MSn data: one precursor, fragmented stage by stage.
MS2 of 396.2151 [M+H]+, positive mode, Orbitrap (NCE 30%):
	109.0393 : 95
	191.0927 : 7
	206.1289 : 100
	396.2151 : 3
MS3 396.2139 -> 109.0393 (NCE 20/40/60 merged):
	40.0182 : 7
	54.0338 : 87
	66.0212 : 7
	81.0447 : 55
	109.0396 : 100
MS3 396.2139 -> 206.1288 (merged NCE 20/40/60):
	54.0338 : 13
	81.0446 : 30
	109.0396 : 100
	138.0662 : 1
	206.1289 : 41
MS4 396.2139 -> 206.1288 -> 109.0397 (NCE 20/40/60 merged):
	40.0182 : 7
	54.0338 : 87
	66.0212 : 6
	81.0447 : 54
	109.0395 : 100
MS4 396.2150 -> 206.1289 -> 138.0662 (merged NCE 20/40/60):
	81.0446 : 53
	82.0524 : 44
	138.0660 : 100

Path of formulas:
C20H26N7O2+ -(C15H21N5O)-> C5H5N2O+
C20H26N7O2+ -(C9H10N4O)-> C11H16N3O+ -(C6H11N)-> C5H5N2O+
C20H26N7O2+ -(C9H10N4O)-> C11H16N3O+ -(C5H8)-> C6H8N3O+
Which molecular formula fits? C20H25N7O2. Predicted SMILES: Cc1cc(C)n(-c2cc(OCC3CCN(C(=O)c4cncn4C)CC3)ncn2)n1.
